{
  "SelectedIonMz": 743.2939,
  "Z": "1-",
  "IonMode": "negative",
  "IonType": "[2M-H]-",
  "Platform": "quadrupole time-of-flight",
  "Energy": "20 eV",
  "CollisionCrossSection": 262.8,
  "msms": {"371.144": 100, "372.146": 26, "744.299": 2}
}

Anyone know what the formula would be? C20H24N2O3S. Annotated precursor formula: C40H47N4O6S2-.
